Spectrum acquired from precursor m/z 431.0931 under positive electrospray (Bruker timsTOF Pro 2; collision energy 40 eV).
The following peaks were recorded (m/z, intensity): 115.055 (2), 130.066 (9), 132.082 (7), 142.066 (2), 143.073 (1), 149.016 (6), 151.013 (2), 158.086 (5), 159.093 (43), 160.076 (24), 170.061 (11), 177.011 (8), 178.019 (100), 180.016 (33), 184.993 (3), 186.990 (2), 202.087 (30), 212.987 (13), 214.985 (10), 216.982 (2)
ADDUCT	[M+H]+
FORMULA	C22H20Cl2N2O3
SMILES	COC(=O)C(Cc1c[nH]c2ccccc12)NC(=O)C1CC1c1ccc(Cl)cc1Cl
